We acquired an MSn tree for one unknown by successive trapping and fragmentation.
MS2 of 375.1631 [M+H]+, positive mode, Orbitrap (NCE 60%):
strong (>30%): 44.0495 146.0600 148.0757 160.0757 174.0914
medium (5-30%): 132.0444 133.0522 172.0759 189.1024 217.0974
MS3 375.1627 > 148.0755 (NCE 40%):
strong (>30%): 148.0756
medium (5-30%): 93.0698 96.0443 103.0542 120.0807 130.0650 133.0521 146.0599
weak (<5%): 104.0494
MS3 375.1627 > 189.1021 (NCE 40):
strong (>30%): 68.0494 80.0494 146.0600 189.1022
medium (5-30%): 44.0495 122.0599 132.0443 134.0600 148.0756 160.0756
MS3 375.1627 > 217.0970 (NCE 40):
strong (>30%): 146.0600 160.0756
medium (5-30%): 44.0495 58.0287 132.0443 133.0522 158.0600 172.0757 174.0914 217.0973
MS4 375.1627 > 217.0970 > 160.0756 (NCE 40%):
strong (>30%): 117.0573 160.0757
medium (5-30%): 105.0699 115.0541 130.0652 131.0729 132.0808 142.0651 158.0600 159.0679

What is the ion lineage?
C19H21F2N4O2+ -(C10H11F2N3O)-> C9H10NO+
C19H21F2N4O2+ -(C8H8F2N2O)-> C11H13N2O+
C19H21F2N4O2+ -(C7H8F2N2)-> C12H13N2O2+ -(C2H3NO)-> C10H10NO+
- Formula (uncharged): C19H20F2N4O2
- Proposed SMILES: CC(NC(=O)N1CC2CC(C1)c1cccc(=O)n1C2)c1c(F)cncc1F
